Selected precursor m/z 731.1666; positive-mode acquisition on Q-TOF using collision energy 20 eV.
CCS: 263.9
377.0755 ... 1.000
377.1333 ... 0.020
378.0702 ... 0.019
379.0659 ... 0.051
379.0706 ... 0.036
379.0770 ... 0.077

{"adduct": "[2M+Na]+", "formula": "C16H19FN2O2S2", "precursor_ion": "C32H38F2N4NaO4S4+"}
